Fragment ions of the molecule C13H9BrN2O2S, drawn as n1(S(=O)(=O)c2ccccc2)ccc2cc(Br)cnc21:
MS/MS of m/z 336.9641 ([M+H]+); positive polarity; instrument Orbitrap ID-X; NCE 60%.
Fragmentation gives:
strong (>30%): 195.963 [C7H5BrN2+]
medium (5-30%): 95.049 105.044 135.055 210.950
weak (<5%): 77.038 [C6H5+] 117.044 [C7H5N2+]
